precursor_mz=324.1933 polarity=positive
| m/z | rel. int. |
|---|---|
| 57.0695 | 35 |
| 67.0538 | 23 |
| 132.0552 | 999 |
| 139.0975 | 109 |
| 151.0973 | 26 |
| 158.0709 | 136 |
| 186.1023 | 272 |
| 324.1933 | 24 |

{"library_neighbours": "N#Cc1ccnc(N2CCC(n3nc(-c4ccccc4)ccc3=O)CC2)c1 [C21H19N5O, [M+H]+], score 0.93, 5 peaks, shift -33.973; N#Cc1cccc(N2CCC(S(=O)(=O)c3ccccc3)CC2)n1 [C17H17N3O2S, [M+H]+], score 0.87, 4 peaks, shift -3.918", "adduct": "[M+H]+", "neutral_mass": "323.1858", "formula": "C17H21N7", "fragments": "186.1023 C11H12N3+; 158.0709 C9H8N3+; 132.0552 C7H6N3+", "diagnostic_ions": "57.0695 = butyl cation", "smiles": "CN(C)c1cc(NC2CCN(c3cc(C#N)ccn3)CC2)ncn1", "name": "2-(4-{[6-(dimethylamino)pyrimidin-4-yl]amino}piperidin-1-yl)pyridine-4-carbonitrile", "instrument": "Orbitrap ID-X", "collision_energy": "NCE 45%"}
